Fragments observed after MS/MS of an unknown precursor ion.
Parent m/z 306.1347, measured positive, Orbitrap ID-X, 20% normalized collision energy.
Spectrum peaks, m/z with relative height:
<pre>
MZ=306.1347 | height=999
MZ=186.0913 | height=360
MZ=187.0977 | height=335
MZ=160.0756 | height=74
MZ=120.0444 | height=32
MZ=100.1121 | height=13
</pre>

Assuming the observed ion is [M+H]+, M is 306.1347 - 1.0073 = 305.1274 Da.
With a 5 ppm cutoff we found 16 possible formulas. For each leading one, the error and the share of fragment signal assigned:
C17H15N5O -0.8 ppm, 100%
C9H19N7O3S +1.4 ppm, 91%
C9H17ClFN9 -1.7 ppm, 100%
C16H19NO5 +3.6 ppm, 59%
C14H16FN5O2 -4.5 ppm, 100%
Result: C17H15N5O (-0.8 ppm, RDBE 13). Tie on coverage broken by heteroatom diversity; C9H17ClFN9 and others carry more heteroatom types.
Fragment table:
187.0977 C10H11N4+, loss of C7H5NO
186.0913 C12H12NO+, loss of C5H4N4
160.0756 C10H10NO+, loss of C7H6N4
120.0444 C7H6NO+, loss of C10H10N4
The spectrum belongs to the C17H15N5O compound C1CCN(c2nccnc2C#N)CC1c1nc2ccccc2o1.
Heads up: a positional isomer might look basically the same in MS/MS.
